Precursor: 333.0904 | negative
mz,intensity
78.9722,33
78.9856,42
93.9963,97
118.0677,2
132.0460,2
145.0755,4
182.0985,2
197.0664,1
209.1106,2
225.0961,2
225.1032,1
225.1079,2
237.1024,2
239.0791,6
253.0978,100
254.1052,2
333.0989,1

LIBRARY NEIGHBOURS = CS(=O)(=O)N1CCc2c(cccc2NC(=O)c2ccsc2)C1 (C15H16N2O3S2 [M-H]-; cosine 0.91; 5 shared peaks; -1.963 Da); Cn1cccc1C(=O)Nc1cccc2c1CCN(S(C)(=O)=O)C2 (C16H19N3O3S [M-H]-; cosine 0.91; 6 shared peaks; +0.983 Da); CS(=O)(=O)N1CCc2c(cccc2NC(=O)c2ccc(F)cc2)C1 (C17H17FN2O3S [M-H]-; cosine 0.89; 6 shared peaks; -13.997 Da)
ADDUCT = [M-H]-
FORMULA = C16H18N2O4S
NAME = N-(2-methanesulfonyl-1,2,3,4-tetrahydroisoquinolin-5-yl)-2-methylfuran-3-carboxamide
SMILES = Cc1occc1C(=O)Nc1cccc2c1CCN(S(C)(=O)=O)C2
INSTRUMENT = Bruker timsTOF Pro 2
COLLISION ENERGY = 40 eV
CCS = 188.5
